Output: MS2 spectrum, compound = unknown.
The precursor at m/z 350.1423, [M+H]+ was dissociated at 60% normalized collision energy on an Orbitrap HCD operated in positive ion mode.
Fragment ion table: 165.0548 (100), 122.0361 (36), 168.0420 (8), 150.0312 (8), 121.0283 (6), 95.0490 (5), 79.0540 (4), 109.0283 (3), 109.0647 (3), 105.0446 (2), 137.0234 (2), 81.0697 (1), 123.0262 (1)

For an [M+H]+ ion, the uncharged species has mass 350.1423 - 1.0073 = 349.1350 Da.
Q: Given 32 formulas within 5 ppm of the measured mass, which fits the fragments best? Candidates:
C18H23NO4S +0.7 ppm, 99%
C10H19N7O7 +1.2 ppm, 99%
C15H24FNO5S -2.6 ppm, 99%
C13H18F3N5O3 -3.3 ppm, 95%
C15H21F2NO6 +3.8 ppm, 98%
C18H23NO4S and C10H19N7O7 tie on the fragments. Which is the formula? C18H23NO4S (+0.7 ppm, RDBE 8).
Fragment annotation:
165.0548 C9H9O3+, loss of C9H15NOS
150.0312 C8H6O3+, loss of C10H18NOS
122.0361 C7H6O2+, loss of C11H18NO2S
121.0283 C7H5O2+, loss of C11H19NO2S
109.0283 C6H5O2+, loss of C12H19NO2S
95.0490 C6H7O+, loss of C12H17NO3S
79.0540 C6H7+, loss of C12H17NO4S
Rough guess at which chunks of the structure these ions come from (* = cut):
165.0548 *C(=O)c1cccc(OC)c1OC
Assigned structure COc1cccc(C(=O)NCCC(CCO)c2cccs2)c1OC; molecular formula C18H23NO4S.
